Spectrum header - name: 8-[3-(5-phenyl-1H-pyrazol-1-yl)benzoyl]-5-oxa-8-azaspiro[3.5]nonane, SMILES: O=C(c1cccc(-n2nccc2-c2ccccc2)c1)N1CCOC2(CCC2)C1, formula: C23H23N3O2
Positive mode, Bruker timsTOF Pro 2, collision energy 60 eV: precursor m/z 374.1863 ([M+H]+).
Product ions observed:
116.0502 -> 0.02 C8H6N+
165.0707 -> 0.09
166.0661 -> 0.16 C12H8N+
190.0673 -> 0.03
191.0734 -> 0.09
192.0764 -> 0.14
193.0768 -> 1.00
217.0782 -> 0.03 C15H9N2+
218.0846 -> 0.25 C15H10N2+
247.0872 -> 0.04 C16H11N2O+
CCS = 193.9
